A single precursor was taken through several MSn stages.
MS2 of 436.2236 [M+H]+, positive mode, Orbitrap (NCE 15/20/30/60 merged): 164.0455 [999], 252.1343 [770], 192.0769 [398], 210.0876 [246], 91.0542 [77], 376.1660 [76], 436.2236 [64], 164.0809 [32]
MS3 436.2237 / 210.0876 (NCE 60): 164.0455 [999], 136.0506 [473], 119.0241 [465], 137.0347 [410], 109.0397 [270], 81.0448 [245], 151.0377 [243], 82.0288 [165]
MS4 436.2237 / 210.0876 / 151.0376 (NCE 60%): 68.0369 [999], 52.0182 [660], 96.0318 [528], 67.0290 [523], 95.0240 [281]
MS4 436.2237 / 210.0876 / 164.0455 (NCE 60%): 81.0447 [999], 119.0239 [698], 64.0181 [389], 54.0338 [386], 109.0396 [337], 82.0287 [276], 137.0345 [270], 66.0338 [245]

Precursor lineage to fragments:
C25H30N3O4+, minus C16H18O gives C9H12N3O3+, minus C3H7O gives C6H5N3O2+
C25H30N3O4+, minus C16H18O gives C9H12N3O3+, minus C2H6O gives C7H6N3O2+
formula: C25H29N3O4
smiles: CC(C)OCCCN1CC2=C(C1=O)C(c1ccc(OCc3ccccc3)cc1)NC(=O)N2
